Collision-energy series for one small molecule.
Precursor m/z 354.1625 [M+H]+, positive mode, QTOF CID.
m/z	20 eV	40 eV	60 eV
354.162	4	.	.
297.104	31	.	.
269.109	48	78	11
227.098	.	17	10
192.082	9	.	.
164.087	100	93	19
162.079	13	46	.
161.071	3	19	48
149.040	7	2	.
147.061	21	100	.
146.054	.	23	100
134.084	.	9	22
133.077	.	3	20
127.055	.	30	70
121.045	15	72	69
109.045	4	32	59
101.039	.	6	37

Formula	C20H20FN3O2
Smiles	O=C1CCc2ccc(NC(C(=O)NC3CC3)c3ccc(F)cc3)cc2N1
Name	N-cyclopropyl-2-(4-fluorophenyl)-2-[(2-oxo-1,2,3,4-tetrahydroquinolin-7-yl)amino]acetamide
